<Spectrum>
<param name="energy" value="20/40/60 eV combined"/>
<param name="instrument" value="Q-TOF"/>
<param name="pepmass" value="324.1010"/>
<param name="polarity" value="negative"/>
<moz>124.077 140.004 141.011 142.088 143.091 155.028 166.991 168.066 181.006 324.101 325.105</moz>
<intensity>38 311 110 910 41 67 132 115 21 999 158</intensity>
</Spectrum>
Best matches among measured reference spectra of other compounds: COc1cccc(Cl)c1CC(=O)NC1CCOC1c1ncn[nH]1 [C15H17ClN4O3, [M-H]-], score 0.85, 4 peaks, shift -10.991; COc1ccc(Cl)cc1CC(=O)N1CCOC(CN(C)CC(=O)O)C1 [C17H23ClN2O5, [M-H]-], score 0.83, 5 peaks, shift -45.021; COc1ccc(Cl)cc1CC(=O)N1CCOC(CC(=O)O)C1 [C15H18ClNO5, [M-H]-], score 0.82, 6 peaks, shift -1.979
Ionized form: [M-H]-
Molecular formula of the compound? C16H20ClNO4
Looking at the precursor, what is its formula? C16H19ClNO4-
Label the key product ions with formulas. 168.066 C8H10NO3-, 166.991 C8H4ClO2-, 142.088 C7H12NO2-, 141.011 C7H6ClO-, 140.004 C7H5ClO-
Molecular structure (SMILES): COc1ccc(Cl)cc1CC(=O)NC1CCC(C(=O)O)CC1
